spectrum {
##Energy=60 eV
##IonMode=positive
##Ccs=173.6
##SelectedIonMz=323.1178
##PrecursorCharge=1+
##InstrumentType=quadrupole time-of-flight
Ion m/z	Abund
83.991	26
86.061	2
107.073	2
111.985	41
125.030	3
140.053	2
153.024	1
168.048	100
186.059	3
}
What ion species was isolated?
[M+H]+
Top-ranked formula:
C14H18N4O3S
Functional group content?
amide; morpholine; thiazole
Structure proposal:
n1c(C(=O)N2CCOCC2c2ncon2)csc1C(C)(C)C
